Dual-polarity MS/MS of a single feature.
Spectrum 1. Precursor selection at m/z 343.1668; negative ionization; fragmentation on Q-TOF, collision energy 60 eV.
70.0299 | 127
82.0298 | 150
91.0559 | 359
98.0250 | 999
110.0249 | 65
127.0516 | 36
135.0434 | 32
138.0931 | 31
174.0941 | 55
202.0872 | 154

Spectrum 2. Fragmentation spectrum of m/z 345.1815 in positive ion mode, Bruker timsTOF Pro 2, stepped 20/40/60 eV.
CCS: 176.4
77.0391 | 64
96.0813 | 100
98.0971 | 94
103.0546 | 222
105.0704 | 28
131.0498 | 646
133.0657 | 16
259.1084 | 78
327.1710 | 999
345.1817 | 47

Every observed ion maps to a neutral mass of 344.1741 from 343.1668 as [M-H]-; 344.1742 from 345.1815 as [M+H]+.
Which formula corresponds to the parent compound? C19H24N2O4
Fragmentation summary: from the [M-H]- precursor, 202.0872 C12H12NO2-, 98.0250 C4H4NO2-, 91.0559 C7H7-, 82.0298 C4H4NO-, 70.0299 C3H4NO-
Which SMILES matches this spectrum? O=C(O)c1ccc(CCNC(=O)C2CC(=O)N(C3CCCC3)C2)cc1
